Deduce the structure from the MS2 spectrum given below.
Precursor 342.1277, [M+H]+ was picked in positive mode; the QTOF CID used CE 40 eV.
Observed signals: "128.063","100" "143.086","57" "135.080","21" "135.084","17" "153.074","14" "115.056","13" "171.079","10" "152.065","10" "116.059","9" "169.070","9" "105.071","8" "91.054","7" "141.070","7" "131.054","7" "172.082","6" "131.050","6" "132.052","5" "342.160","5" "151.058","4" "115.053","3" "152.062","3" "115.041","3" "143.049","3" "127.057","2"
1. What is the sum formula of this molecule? C18H19N3O2S
2. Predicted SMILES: c12ccccc1cc(C(NC(=O)N(C)Cc1nccs1)C1CC1)o2
